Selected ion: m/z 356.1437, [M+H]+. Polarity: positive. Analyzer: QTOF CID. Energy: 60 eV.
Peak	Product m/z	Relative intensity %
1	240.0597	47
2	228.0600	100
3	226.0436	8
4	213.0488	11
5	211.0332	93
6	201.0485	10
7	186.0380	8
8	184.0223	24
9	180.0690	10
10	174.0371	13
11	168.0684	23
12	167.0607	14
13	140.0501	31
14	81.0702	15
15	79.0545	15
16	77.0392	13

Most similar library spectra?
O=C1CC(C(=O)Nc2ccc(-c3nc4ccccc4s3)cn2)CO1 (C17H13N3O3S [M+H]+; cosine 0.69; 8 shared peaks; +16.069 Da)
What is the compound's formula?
C19H21N3O2S
Structurally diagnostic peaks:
77.0392 = phenyl
What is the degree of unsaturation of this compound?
11
Structural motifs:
alcohol, benzene ring, thiophene, pyrimidine
Give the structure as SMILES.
OCC1(CNc2ncnc3scc(-c4ccccc4)c23)CCOCC1
